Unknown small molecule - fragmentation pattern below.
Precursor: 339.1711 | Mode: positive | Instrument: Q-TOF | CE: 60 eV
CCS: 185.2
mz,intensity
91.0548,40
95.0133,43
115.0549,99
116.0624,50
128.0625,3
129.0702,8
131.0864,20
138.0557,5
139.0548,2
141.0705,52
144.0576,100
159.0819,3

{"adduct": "[M+H]+", "neutral_mass": "338.1630", "fragments": "144.0576 C10H8O+, 141.0705 C11H9+, 115.0549 C9H7+", "formula": "C20H22N2O3", "rdbe": "11", "groups": "amide; benzene ring; piperazine; furan", "smiles": "o1cccc1C(=O)N1CCN(C(=O)C2CC2c2ccccc2C)CC1"}
